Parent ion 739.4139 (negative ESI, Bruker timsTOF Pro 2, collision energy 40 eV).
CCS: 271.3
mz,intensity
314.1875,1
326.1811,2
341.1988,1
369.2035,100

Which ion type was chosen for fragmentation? [2M-H]-. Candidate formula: C19H26N6O2. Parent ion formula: C38H51N12O4-. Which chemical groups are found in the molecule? amide, benzene ring, piperidine. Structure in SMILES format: CC(C)(C)C(=O)N1CCC(C(=O)Nc2ccc(Cc3nnn[nH]3)cc2)CC1.
